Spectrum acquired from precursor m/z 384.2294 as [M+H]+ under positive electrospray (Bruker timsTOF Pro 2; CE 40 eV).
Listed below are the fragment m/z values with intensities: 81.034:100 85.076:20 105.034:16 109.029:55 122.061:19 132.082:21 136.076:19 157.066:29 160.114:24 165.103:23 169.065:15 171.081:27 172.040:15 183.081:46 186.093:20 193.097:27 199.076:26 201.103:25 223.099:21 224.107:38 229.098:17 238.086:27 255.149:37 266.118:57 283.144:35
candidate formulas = C15H29N9OS (+1.4 ppm), C22H29N3O3 (+3.2 ppm), C19H30F5NO (-6.9 ppm); 46 CHNOPSFCl formulas within 10 ppm
formula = C22H29N3O3
precursor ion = C22H30N3O3+
fragments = 266.118 C17H16NO2+, 109.029 C6H5O2+, 81.034 C5H5O+
smiles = CCN(CC)Cc1ccc(C(=O)N2CCCNC(=O)C2Cc2ccccc2)o1
